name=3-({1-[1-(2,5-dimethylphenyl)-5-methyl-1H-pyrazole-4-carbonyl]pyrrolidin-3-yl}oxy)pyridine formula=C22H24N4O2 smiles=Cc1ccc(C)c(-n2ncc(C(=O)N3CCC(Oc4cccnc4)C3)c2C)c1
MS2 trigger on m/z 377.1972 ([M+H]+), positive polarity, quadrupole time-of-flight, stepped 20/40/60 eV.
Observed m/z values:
96.0448,0.32 105.0704,0.04 143.0732,0.02 144.0810,0.05 146.0961,0.06 158.0966,0.03 169.0765,0.02 170.0852,0.04 172.0754,0.04 185.1077,0.03 191.0820,0.03 197.0714,0.03 198.0790,0.07 213.1029,1.00 282.1605,0.28 377.1978,0.58
Ion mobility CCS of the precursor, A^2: 198.8
